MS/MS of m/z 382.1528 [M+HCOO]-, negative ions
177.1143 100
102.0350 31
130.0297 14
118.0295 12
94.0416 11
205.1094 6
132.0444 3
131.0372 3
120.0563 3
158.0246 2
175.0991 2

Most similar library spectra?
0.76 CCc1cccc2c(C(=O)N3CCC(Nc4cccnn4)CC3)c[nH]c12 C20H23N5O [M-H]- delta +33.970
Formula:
C18H19N5O2
Detected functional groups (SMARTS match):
amide; nitrile; benzene ring; piperidine
SMILES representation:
N#Cc1ccc(OCC(=O)N2CCC(Nc3cccnn3)CC2)cc1
Molecule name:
4-(2-oxo-2-{4-[(pyridazin-3-yl)amino]piperidin-1-yl}ethoxy)benzonitrile
MS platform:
Bruker timsTOF Pro 2
Collision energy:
40 eV
CCS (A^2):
194.0
